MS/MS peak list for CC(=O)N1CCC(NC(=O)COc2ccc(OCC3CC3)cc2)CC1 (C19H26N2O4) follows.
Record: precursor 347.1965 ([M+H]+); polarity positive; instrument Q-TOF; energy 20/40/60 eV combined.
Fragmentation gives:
mz|int|ion
293.1501|100|C15H21N2O4+
84.0812|53|C5H10N+
347.1975|53|C19H27N2O4+
126.0922|27|C7H12NO+
110.0370|8|C6H6O2+
251.1393|8|C13H19N2O3+
82.0655|7|C5H8N+
305.1863|6|C17H25N2O3+
123.0449|6|C7H7O2+
70.0656|3|C4H8N+
177.0912|3|C11H13O2+
305.0760|3|
93.0341|2|C6H5O+
143.1187|2|C7H15N2O+
141.1033|2|C7H13N2O+
125.0836|2|C7H11NO+
CCS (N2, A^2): 180.4
